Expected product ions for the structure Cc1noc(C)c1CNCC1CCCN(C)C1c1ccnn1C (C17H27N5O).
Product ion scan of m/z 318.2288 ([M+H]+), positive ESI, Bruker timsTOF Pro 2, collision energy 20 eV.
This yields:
98.097	3
110.060	22
139.087	5
149.107	8
178.135	2
180.150	100
192.114	2
192.150	8
209.176	9
287.187	3
289.202	4
318.229	21
CCS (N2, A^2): 175.7
